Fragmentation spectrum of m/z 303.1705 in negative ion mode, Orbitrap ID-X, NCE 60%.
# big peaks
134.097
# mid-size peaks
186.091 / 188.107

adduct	[M-H]-
neutral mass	304.1787
precursor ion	C17H23N2O3-
formula	C17H24N2O3
rdbe	7
groups	amide, lactam, benzene ring, morpholine
smiles	CCN1CCOC(CC(=O)Nc2ccc(C(C)C)cc2)C1=O
